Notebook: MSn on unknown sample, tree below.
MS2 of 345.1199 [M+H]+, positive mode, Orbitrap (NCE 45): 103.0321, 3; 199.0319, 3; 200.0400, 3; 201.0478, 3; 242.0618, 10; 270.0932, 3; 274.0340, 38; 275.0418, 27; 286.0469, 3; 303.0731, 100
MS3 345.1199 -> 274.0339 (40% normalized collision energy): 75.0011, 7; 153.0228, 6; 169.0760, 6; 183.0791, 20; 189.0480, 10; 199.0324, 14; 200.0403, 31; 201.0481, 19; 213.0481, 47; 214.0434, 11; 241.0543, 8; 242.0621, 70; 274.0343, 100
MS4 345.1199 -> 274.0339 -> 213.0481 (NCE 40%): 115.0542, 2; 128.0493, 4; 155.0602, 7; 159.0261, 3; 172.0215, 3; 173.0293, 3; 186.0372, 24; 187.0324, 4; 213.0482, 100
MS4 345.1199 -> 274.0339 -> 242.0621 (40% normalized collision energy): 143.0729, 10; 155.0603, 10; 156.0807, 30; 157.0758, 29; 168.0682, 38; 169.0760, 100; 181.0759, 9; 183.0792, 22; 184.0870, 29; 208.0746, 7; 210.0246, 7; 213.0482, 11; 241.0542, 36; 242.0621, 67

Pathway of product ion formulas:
C17H21N4S2+ -(C5H11)-> C12H10N4S2+ -(S)-> C12H10N4S+
formula	C17H20N4S2
smiles	CCn1c(SC(C)C)nnc1-c1cc(-c2ccccc2)sc1N
